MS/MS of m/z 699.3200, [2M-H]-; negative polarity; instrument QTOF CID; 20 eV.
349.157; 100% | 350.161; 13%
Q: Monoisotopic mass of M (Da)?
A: 350.1642
Q: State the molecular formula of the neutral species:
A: C18H23FN2O4
Q: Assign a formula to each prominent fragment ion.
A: 349.157 C18H22FN2O4-
